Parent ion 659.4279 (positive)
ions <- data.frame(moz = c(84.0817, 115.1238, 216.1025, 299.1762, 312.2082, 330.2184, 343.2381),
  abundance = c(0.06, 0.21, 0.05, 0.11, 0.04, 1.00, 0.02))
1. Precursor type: [2M+H]+
2. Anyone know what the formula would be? C19H27N3O2
3. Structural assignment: C1CCC(CNC)N1C(=O)C1CCN(c2ccc(C)c(C)c2)C1=O
4. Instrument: Bruker timsTOF Pro 2
5. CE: stepped 20/40/60 eV
6. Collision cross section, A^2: 260.4
